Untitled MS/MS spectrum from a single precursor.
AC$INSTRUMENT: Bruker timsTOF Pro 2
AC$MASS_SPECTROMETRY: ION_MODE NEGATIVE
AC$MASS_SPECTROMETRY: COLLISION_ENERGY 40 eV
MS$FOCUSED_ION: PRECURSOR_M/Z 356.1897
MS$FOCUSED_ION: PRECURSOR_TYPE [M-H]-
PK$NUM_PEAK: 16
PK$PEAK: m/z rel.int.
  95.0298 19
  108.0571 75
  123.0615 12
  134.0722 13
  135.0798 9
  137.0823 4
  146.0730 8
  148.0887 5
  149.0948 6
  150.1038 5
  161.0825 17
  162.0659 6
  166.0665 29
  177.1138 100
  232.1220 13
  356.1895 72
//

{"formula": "C19H24FN5O", "smiles": "CCc1ccc(F)cc1C(=O)N1CC2(CN(C)CC2c2nnc(C)[nH]2)C1"}
